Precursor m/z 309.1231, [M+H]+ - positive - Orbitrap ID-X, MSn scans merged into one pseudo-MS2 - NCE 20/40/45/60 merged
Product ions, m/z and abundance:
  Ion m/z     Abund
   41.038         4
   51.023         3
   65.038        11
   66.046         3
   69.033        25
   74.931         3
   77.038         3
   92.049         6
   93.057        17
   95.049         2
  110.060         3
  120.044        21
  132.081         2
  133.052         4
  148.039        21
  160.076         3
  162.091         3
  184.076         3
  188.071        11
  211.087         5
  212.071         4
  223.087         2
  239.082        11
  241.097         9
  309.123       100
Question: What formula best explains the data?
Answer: C18H16N2O3
Question: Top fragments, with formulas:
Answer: 239.082 C14H11N2O2+, 148.039 C8H6NO2+, 120.044 C7H6NO+, 93.057 C6H7N+, 69.033 C4H5O+
Question: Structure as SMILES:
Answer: O=C(Nc1ccc2c(c1)C(=O)Nc1cc(C)ccc1O2)C1CC1
